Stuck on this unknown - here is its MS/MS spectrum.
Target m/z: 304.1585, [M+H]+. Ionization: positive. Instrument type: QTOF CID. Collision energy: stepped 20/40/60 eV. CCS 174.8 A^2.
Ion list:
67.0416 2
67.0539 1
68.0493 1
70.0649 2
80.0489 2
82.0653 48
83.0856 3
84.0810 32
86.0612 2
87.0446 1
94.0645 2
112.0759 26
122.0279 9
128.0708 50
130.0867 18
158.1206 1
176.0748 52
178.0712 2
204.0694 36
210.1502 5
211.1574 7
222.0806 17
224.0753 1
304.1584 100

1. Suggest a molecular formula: C14H25NO4S
2. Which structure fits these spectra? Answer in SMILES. CCS(=O)(=O)N1CCC(C(=O)OC2CCCCC2)CC1
3. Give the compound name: cyclohexyl 1-(ethanesulfonyl)piperidine-4-carboxylate
